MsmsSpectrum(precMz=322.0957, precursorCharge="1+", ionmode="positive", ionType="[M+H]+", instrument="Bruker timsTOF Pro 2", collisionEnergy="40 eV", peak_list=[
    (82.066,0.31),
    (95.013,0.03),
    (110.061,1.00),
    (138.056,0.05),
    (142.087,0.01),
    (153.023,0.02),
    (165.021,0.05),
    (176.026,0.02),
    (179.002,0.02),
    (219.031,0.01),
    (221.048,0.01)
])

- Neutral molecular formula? C15H16ClN3O3
- MS2 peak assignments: 165.021 C8H6ClN2+; 110.061 C6H8NO+; 82.066 C5H8N+
- Please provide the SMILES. COCCN1CC(c2nc(-c3ccccc3Cl)no2)CC1=O
